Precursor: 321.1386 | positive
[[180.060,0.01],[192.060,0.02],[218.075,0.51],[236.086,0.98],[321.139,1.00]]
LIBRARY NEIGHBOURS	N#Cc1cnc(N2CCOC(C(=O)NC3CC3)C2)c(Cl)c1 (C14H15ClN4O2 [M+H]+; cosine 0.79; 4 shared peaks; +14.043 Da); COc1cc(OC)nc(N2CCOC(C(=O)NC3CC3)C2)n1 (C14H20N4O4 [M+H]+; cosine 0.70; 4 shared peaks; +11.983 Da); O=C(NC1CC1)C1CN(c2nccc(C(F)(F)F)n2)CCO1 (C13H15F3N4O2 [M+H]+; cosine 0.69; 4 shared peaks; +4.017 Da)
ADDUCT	[M+H]+
FORMULA	C15H20N4O2S
PRECURSOR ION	C15H21N4O2S+
RDBE	8
SMILES	Cc1sc2ncnc(N3CC(OC(=O)NC(C)C)C3)c2c1C
INSTRUMENT	Bruker timsTOF Pro 2
COLLISION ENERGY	20 eV
CCS	178.0
